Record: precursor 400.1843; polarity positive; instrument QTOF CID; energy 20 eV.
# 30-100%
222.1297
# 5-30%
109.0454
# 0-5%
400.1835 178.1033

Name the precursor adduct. [M+H]+
Monoisotopic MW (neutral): 399.1758
Which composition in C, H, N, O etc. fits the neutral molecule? C22H23F2N3O2
What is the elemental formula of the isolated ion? C22H24F2N3O2+
Exam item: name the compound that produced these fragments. N-[(4-fluorophenyl)methyl]-N-({3-[(4-fluorophenyl)methyl]-1,2,4-oxadiazol-5-yl}methyl)oxan-4-amine
Suggested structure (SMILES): Fc1ccc(Cc2noc(CN(Cc3ccc(F)cc3)C3CCOCC3)n2)cc1
